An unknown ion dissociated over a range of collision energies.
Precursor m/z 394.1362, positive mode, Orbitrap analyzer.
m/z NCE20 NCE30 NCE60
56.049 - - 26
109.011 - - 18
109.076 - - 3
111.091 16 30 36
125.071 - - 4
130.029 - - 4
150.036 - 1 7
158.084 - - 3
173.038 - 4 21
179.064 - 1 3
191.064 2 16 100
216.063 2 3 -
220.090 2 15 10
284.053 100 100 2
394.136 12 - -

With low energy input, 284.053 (C11H14N3O2S2+) is the prominent product ion; with high energy input, 191.064 (C10H11N2S+) is.
ADDUCT: [M+H]+
FRAGMENTS: 284.053 C11H14N3O2S2+, 220.090 C11H14N3S+, 191.064 C10H11N2S+, 173.038 C6H9N2O2S+, 111.091 C6H11N2+
FORMULA: C17H23N5O2S2
SMILES: Cc1nn(CCNS(=O)(=O)c2c(C)nn(C)c2C)c(C)c1-c1ccsc1
